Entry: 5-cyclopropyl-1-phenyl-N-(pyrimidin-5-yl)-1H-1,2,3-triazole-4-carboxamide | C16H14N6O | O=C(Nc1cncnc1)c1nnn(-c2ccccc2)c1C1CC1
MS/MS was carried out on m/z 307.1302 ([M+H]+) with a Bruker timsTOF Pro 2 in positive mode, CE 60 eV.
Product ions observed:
77.0396 330
95.0248 206
122.0356 999
128.0626 137
130.0658 122
144.0815 190
154.0659 120
CCS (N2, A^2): 179.7
